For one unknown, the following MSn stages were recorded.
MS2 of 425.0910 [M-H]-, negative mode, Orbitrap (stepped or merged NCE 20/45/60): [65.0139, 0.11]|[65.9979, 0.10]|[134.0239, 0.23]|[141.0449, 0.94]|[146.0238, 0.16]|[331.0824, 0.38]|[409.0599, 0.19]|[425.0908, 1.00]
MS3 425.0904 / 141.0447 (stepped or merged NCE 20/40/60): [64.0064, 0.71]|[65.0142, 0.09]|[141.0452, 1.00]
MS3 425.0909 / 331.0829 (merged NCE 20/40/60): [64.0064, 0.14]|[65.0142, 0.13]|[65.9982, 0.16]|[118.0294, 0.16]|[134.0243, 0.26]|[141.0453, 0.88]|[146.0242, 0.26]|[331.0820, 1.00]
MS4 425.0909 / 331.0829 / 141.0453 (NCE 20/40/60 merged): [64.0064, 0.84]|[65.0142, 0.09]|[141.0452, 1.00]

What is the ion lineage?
C20H17N4O5S-, minus C2H6O2S gives C18H11N4O3-
formula: C20H18N4O5S
smiles: COc1cccc(-c2nc3c(c(S(C)(=O)=O)nn3-c3ccccc3)c(=O)[nH]2)c1OC
